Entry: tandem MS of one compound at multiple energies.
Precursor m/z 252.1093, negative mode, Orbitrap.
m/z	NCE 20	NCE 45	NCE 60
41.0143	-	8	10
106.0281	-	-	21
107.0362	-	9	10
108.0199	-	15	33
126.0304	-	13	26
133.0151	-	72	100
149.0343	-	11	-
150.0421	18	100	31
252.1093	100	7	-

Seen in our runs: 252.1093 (C10H14N5O3-) tops the low-energy scan, 133.0151 (C5HN4O-) tops the high-energy scan.
ADDUCT: [M-H]-
FORMULA: C10H15N5O3
SMILES: c1(N)nc(=O)c2ncn(CC(CO)CCO)c2[nH]1
NAME: Omaciclovir
